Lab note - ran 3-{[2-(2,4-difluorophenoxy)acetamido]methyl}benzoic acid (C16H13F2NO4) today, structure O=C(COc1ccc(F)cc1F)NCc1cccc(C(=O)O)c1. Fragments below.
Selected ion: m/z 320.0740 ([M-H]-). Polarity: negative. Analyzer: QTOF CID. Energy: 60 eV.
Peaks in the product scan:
minor [0-5%] at m/z 166.0312 88.0190 108.0015 95.0303 80.0073 128.0089 108.0247 75.0240 200.0638 91.0182.
moderate [5-30%] at m/z 136.0204 109.0096 111.0247 128.0310 116.0139 110.0425 93.0157.
major [30-100%] at m/z 129.0152 89.0037 138.0357.
